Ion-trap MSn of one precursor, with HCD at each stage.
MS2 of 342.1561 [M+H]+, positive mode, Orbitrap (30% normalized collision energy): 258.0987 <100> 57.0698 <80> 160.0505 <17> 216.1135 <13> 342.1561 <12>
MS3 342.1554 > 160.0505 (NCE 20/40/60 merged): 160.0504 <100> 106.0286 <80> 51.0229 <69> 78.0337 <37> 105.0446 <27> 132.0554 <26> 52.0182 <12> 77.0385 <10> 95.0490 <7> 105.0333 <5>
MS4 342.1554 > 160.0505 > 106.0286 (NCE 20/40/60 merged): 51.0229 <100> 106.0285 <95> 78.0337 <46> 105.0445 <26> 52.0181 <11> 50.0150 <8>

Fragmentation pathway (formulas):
C17H20N5O3+ -(C9H14N2O2)-> C8H6N3O+ -(C2H2N2)-> C6H4NO+
{"formula": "C17H19N5O3", "smiles": "Cc1cc(=O)nc(-n2nc(-c3ccco3)cc2NC(=O)C(C)(C)C)[nH]1"}
